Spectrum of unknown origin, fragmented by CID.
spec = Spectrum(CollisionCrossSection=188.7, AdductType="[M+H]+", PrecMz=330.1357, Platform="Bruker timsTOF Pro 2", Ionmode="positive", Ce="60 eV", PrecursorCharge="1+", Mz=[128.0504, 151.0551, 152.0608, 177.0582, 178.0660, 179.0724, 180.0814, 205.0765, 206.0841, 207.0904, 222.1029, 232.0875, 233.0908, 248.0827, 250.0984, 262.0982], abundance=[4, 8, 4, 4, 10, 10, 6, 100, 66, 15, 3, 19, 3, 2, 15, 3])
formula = C19H15N5O
smiles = O=C(NCc1cc[nH]n1)c1cc(-c2ccncc2)nc2ccccc12
